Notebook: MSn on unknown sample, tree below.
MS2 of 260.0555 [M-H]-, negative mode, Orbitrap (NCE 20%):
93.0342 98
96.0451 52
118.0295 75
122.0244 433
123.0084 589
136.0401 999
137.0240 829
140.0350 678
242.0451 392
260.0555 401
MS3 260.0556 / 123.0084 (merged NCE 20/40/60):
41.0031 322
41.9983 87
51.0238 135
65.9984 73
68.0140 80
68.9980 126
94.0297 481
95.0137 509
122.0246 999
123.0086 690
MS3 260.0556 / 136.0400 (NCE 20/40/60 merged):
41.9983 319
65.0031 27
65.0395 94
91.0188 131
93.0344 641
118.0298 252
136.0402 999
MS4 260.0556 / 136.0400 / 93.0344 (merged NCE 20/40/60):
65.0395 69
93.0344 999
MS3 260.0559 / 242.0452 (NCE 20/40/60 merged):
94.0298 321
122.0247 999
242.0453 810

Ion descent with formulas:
C13H10NO5-, minus C7H7NO2 gives C6H3O3-
C13H10NO5-, minus C6H4O3 gives C7H6NO2-, minus CHNO gives C6H5O-
C13H10NO5-, minus H2O gives C13H8NO4-
Formula: C13H11NO5
Name: (+)-DHMEQ
Smiles: O=C(NC1=CC(=O)C2OC2C1O)c1ccccc1O
